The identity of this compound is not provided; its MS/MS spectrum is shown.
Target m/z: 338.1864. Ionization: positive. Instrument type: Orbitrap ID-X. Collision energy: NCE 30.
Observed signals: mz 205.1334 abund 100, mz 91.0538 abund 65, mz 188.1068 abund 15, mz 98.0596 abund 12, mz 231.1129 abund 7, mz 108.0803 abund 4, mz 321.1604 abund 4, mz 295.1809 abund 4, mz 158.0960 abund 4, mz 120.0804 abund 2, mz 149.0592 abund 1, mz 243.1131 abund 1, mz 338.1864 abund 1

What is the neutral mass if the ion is [M+H]+? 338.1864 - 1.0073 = 337.1791 Da.
Within 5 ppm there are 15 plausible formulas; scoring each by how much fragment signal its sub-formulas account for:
C20H23N3O2 +0.3 ppm, 100%
C10H21F2N9O2 +1.5 ppm, 99%
C17H24FN3O3 -3.1 ppm, 99%
With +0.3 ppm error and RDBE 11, C20H23N3O2 fits the fragments better than the alternatives.
Interpreting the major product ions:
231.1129 C13H15N2O2+, loss of C7H9N
205.1334 C12H17N2O+, loss of C8H7NO
188.1068 C12H14NO+, loss of C8H10N2O
98.0596 C5H8NO+, loss of C15H16N2O
91.0538 C7H7+, loss of C13H17N3O2; benzyl/tropylium
Fragment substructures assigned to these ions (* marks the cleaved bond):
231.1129 *C(=O)NCC1CC(=O)N(c2ccc(C)cc2)C1
205.1334 *NCC1CC(=O)N(c2ccc(C)cc2)C1
188.1068 *CC1CC(=O)N(c2ccc(C)cc2)C1
98.0596 *CC1CC(=O)N(*)C1
Spectrum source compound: c1(N2CC(CNC(=O)NCc3ccccc3)CC2=O)ccc(C)cc1, C20H23N3O2.
Because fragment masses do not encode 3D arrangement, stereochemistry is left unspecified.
